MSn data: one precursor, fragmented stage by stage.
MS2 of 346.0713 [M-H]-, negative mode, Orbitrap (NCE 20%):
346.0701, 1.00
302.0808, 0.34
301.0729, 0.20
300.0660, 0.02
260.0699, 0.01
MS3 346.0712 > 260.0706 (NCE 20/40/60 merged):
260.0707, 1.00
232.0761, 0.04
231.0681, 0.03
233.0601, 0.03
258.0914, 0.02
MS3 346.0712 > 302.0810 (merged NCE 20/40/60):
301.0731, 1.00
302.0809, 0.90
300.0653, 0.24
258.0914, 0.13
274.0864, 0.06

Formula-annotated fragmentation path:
C20H12NO5- -(CO2)-> C19H12NO3-
Suggest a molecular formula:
C20H13NO5
Name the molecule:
6-Aminofluorescein
Compound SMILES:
Nc1ccc2c(c1)C1(OC2=O)c2ccc(O)cc2Oc2cc(O)ccc21
